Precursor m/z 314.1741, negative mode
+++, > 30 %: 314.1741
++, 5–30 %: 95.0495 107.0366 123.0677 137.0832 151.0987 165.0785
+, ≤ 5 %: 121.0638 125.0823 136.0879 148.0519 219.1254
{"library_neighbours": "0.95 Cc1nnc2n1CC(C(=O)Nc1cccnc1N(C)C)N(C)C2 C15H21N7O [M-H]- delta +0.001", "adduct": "[M-H]-", "formula": "C15H21N7O", "fragments": "165.0785 C7H9N4O-; 137.0832 C6H9N4-; 123.0677 C5H7N4-", "groups": "amide, tertiary amine, pyridine", "smiles": "Cc1nnc2n1CC(C(=O)Nc1ccc(N(C)C)nc1)N(C)C2", "name": "N-[6-(dimethylamino)pyridin-3-yl]-3,7-dimethyl-5H,6H,7H,8H-[1,2,4]triazolo[4,3-a]pyrazine-6-carboxamide", "instrument": "Bruker timsTOF Pro 2", "collision_energy": "stepped 20/40/60 eV", "ccs": "183.4"}
